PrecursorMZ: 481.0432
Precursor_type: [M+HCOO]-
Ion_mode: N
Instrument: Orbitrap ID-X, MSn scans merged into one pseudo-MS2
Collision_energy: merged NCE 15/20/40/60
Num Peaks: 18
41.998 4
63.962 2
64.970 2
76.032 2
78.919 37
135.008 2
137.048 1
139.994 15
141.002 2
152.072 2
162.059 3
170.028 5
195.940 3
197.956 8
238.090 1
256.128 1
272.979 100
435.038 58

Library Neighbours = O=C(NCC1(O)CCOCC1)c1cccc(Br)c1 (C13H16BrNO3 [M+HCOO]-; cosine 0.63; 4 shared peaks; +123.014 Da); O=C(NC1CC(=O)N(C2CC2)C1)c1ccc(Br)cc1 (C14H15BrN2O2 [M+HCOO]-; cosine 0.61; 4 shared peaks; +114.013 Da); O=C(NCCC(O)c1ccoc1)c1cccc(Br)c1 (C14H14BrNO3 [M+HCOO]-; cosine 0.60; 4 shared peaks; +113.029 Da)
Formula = C19H21BrN2O3S
Fragments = 435.038 C19H20BrN2O3S-, 139.994 C6H4O2S-, 78.919 Br-
Diagnostic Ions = 78.919 = bromide, 41.998 = cyanate
Smiles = c1cc(Br)cc(NC(=O)c2ccc(S(=O)(=O)N(C)C3CCCC3)cc2)c1
